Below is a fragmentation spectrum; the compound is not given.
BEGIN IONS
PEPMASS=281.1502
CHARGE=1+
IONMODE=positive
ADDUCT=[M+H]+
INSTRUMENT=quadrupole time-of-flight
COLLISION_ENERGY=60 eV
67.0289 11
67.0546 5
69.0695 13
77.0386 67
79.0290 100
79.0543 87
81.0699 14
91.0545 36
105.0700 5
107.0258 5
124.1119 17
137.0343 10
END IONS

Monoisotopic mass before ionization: 280.1423. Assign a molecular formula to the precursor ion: C14H21N2O4+. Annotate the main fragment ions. 124.1119 C8H14N+; 91.0545 C7H7+; 81.0699 C6H9+; 79.0543 C6H7+; 79.0290 C4H3N2+; 77.0386 C6H5+; 69.0695 C5H9+; 67.0289 C3H3N2+. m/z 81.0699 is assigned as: C6H9+. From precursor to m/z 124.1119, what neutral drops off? C6H7NO4. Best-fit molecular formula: C14H20N2O4. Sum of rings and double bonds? 6. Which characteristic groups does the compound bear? amide; alcohol; methoxy; pyrrolidine. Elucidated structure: COCc1nocc1C(=O)N1CCC(O)C12CCCC2.
